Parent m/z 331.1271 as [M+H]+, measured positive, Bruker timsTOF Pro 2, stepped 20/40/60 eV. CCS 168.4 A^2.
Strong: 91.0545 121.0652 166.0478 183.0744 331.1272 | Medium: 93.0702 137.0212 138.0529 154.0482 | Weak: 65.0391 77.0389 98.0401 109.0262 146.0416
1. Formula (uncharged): C15H17F3N2O3
2. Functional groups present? amide, methoxy, benzene ring, pyrrolidine, trifluoromethyl
3. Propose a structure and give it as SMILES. COc1ccccc1CC(=O)N1CC(C(N)=O)C(C(F)(F)F)C1
